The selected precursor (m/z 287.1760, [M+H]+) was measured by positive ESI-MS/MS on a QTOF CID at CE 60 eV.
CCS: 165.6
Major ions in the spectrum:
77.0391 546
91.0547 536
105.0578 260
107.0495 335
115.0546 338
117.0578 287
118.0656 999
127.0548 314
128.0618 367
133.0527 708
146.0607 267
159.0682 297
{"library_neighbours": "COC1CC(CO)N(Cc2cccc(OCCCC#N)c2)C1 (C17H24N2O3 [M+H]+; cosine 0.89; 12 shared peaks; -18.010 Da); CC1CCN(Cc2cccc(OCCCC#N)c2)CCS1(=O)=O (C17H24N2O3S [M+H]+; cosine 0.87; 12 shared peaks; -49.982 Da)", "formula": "C17H22N2O2", "diagnostic_ions": "91.0547 = benzyl/tropylium; 77.0391 = phenyl", "smiles": "N#CCCCOc1cccc(CN2CC(O)C3(CC3)C2)c1"}
